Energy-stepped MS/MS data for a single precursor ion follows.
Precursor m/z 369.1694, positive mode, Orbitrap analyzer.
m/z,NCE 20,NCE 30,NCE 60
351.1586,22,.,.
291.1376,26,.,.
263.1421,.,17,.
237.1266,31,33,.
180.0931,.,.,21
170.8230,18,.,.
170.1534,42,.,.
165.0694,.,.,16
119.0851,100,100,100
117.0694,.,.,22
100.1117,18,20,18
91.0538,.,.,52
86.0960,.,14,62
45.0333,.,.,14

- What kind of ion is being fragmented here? [M+H-H2O]+
- Which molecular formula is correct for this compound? C22H26O6
- Name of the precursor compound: Tofogliflozin
- Output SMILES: CCc1ccc(Cc2ccc3c(c2)C2(OC3)OC(CO)C(O)C(O)C2O)cc1
